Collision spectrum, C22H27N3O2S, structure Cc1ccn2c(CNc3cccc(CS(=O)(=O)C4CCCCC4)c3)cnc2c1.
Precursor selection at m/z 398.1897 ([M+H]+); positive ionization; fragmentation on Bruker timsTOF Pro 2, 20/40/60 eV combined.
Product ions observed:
133.076 18 C8H9N2+
144.069 6 C9H8N2+
145.076 71 C9H9N2+
146.084 63 C9H10N2+
250.134 7 C16H16N3+
251.142 81
398.191 100 C22H28N3O2S+
